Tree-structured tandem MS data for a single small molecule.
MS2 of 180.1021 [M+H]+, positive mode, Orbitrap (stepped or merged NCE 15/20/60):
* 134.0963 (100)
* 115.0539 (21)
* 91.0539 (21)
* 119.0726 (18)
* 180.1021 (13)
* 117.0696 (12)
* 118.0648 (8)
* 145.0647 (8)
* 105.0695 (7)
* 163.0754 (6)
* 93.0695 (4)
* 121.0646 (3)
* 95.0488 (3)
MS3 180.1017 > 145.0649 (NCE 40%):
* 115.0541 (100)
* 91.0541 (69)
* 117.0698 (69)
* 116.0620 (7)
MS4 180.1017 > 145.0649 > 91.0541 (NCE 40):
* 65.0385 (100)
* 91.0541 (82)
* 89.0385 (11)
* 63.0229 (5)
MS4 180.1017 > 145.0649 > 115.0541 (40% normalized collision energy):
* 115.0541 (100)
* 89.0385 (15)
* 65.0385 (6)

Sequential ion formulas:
C10H14NO2+ -(H5NO)-> C10H9O+ -(C3H2O)-> C7H7+
C10H14NO2+ -(H5NO)-> C10H9O+ -(CH2O)-> C9H7+
FORMULA: C10H13NO2
CLASS: Organic acids and derivatives > Carboxylic acids and derivatives
SMILES: Cc1cccc(CC(N)C(=O)O)c1
NAME: 3-Methyl-L-phenylalanine
